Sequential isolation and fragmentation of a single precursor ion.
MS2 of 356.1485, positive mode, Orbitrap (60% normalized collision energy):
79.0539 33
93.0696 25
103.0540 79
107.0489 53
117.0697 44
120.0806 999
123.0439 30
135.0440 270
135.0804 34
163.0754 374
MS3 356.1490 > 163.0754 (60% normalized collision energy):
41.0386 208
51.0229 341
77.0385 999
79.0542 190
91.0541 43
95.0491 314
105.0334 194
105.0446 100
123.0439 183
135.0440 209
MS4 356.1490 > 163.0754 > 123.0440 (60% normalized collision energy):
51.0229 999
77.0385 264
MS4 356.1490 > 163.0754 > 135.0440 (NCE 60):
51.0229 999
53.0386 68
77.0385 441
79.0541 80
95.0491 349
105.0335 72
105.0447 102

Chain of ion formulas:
C20H22NO5+ -(C10H11NO3)-> C10H11O2+ -(C3H4)-> C7H7O2+
C20H22NO5+ -(C10H11NO3)-> C10H11O2+ -(C2H4)-> C8H7O2+
{"adduct": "[M+H]+", "formula": "C20H21NO5", "smiles": "O=C(Cc1ccc2c(c1)OCCCO2)NC(Cc1ccccc1)C(=O)O"}
